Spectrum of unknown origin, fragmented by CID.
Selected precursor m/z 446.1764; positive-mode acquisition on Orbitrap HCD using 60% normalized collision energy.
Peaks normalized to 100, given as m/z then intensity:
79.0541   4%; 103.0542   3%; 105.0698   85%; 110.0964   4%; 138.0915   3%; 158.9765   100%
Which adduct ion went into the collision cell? [M+H]+
Which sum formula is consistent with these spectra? C24H29Cl2N3O
Translate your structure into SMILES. C1CC2(CCCN(C(=O)NCc3ccc(C)cc3)C2)CN1Cc1ccc(Cl)c(Cl)c1
